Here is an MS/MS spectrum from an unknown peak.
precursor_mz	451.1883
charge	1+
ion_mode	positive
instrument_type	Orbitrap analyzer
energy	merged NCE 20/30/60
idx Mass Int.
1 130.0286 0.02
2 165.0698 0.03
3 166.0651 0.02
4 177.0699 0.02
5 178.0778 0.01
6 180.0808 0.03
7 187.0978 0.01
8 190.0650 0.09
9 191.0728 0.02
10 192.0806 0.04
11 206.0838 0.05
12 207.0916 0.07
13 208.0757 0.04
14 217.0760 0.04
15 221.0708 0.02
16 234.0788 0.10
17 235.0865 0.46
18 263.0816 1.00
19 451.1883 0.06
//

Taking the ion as [M+H]+, the neutral mass is 451.1883 - 1.0073 = 450.1810 Da.
Only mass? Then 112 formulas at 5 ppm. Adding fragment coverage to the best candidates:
C18H24ClFN10O +0.7 ppm, 98%
C17H24FN10O2P +1.1 ppm, 100%
C23H23FN6O3 -1.2 ppm, 100%
C26H22N6O2 +1.3 ppm, 100%
C14H25F2N10O3P -1.5 ppm, 85%
Parsimony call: C26H22N6O2 (+1.3 ppm, RDBE 19) beats C23H23FN6O3, which covers the fragments equally but needs more heteroatom kinds.
Breaking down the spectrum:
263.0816 C16H11N2O2+, loss of C10H12N4
235.0865 C15H11N2O+, loss of C11H12N4O
217.0760 C15H9N2+, loss of C11H14N4O2
207.0916 C14H11N2+, loss of C12H12N4O2
206.0838 C14H10N2+, loss of C12H13N4O2
Interpreted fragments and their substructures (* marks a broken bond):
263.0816 *C(=O)c1cccc(Cc2n[nH]c(=O)c3ccccc23)c1
235.0865 *c1cccc(Cc2n[nH]c(=O)c3ccccc23)c1
Verdict: C(#N)c1cccnc1N1CCN(C(=O)c2cccc(Cc3n[nH]c(=O)c4ccccc34)c2)CC1 (formula C26H22N6O2).
